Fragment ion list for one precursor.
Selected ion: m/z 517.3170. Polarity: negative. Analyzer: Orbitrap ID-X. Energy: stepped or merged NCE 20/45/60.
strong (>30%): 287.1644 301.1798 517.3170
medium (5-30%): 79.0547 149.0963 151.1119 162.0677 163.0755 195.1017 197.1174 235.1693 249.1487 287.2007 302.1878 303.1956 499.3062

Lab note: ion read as [M-H]-, so M = 517.3170 + 1.0073 = 518.3243 Da.
My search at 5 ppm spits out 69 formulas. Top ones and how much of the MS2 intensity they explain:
C30H46O7 -0.1 ppm, 100%
C26H43ClN8O -1.1 ppm, 100%
C21H40F2N10O3 -2.0 ppm, 100%
C31H47FO3S +2.5 ppm, 94%
C31H42N4O3 -2.7 ppm, 100%
Fragment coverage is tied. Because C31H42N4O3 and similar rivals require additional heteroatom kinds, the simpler C30H46O7 is chosen (-0.1 ppm; RDBE 8).
Major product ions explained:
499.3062 C30H43O6-, loss of water (H2O)
303.1956 C19H27O3-, loss of C11H18O4
302.1878 C19H26O3-, loss of C11H19O4
301.1798 C19H25O3-, loss of C11H20O4
287.2007 C19H27O2-, loss of C11H18O5
287.1644 C18H23O3-, loss of C12H22O4
235.1693 C15H23O2-, loss of C15H22O5
195.1017 C11H15O3-, loss of C19H30O4
151.1119 C10H15O-, loss of C20H30O6
Answer: Ganoderic Acid C2; C30H46O7; CC(CC(=O)CC(C)C1CC(O)C2(C)C3=C(C(=O)CC12C)C1(C)CCC(O)C(C)(C)C1CC3O)C(=O)O
Biosynthetic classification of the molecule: Terpenoids / Triterpenoids
Anyone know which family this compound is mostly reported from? Ganodermataceae
